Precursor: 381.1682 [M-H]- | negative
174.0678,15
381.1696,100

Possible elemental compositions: C19H22N6O3 (+0.4 ppm), C11H23F5N6O3 (+0.8 ppm), C14H25F3N6OS (-2.1 ppm), C16H28F6OS (-2.7 ppm); 42 CHNOPSFCl formulas within 5 ppm
Formula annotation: C19H22N6O3
State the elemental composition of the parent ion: C19H21N6O3-
Assign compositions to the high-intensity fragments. 174.0678 C9H8N3O-
What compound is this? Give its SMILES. Cn1c(N2CCC(NC(=O)Cn3cnc4ccccc43)C2)cc(=O)n(C)c1=O
Instrument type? Orbitrap ID-X
Which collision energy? NCE 20%
